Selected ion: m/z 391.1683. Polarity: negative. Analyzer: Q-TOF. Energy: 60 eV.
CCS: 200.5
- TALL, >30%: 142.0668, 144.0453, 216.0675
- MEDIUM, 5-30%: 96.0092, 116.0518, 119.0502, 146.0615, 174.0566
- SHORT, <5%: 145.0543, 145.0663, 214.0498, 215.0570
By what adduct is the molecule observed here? [M-H]-
Determine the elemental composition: C23H24N2O4
What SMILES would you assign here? COC(=O)C(NC(=O)CC(C)c1c[nH]c2ccccc12)c1ccc2c(c1)CCO2
